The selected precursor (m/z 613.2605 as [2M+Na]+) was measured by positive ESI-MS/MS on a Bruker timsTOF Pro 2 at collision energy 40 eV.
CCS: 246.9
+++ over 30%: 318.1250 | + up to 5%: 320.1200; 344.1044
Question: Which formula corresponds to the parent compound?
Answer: C14H21N3O2S
